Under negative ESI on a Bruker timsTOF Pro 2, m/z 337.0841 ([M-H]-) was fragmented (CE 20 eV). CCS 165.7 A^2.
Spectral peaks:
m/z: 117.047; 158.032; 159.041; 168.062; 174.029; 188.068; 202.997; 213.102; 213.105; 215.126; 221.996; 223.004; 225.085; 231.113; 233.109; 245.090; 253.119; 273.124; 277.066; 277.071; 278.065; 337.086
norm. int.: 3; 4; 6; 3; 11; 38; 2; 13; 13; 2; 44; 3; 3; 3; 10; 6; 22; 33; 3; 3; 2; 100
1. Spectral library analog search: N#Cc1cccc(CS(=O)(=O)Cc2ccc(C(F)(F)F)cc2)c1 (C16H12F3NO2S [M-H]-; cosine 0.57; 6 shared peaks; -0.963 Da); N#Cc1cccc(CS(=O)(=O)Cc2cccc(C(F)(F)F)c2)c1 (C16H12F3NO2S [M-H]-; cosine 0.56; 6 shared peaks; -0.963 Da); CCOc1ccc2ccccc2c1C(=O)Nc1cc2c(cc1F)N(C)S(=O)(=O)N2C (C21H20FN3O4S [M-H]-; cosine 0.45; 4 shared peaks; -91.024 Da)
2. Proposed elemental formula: C13H17F3N2O3S
3. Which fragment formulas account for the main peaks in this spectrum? 277.066 C13H13N2O3S-
4. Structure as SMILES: CCN(CC(=O)NC)S(=O)(=O)c1ccc(C)c(C(F)(F)F)c1
